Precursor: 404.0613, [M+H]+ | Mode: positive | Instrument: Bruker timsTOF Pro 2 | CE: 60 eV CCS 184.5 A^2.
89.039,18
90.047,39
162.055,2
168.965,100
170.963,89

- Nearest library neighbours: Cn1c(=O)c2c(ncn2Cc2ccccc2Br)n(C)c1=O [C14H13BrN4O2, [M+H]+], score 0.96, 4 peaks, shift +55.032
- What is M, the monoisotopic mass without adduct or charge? 403.0532
- Top-ranked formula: C18H18BrN3O3
- Looking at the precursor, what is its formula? C18H19BrN3O3+
- Formula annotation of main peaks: 168.965 C7H6Br+; 90.047 C7H6+; 89.039 C7H5+
- Report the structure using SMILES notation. c1cc(CN(CCn2c(=O)oc3ccccc32)CC(N)=O)ccc1Br
